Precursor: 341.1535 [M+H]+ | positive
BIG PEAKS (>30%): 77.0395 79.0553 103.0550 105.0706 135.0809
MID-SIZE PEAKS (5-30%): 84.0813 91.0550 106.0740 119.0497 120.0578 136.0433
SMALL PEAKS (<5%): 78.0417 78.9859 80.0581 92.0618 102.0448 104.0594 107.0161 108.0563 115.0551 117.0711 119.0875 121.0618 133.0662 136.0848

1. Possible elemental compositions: C16H24N2O4S (+1.6 ppm), C17H17FN6O (+4.2 ppm), C13H23ClF2N4O2 (-4.5 ppm), C9H21FN8O3S (+6.1 ppm); 58 CHNOPSFCl formulas within 10 ppm
2. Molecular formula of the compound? C16H24N2O4S
3. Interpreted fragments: 135.0809 C9H11O+; 120.0578 C8H8O+; 105.0706 C8H9+; 103.0550 C8H7+; 91.0550 C7H7+; 84.0813 C5H10N+; 79.0553 C6H7+; 77.0395 C6H5+
4. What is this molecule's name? N-ethyl-N-[1-(3-methoxyphenyl)ethyl]-1,1-dioxo-1lambda6-thiomorpholine-4-carboxamide
5. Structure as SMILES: CCN(C(=O)N1CCS(=O)(=O)CC1)C(C)c1cccc(OC)c1
6. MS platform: Bruker timsTOF Pro 2
7. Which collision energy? 60 eV
8. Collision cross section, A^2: 177.8
